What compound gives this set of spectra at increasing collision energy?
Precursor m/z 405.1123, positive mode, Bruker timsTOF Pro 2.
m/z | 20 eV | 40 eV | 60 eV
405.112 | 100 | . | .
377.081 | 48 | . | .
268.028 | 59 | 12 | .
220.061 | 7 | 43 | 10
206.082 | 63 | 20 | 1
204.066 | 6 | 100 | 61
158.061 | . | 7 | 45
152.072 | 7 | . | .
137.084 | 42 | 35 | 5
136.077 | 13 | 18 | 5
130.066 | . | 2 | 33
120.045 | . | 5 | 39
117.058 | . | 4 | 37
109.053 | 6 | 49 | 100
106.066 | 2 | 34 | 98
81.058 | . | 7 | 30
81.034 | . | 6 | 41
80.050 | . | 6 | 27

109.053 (C6H7NO+) becomes the base peak at high energy, while 405.112 (C19H21N2O6S+) holds that role at low energy.
Name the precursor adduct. [M+H]+
Interpreted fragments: 377.081 C17H17N2O6S+, 268.028 C11H10NO5S+, 206.082 C11H12NO3+, 204.066 C11H10NO3+, 158.061 C10H8NO+, 137.084 C8H11NO+, 136.077 C8H10NO+, 130.066 C9H8N+
What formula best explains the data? C19H20N2O6S
Structure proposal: CCOc1cccc(NS(=O)(=O)c2ccc(N3CC(C(=O)O)CC3=O)cc2)c1
Assigned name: 1-{4-[(3-ethoxyphenyl)sulfamoyl]phenyl}-5-oxopyrrolidine-3-carboxylic acid
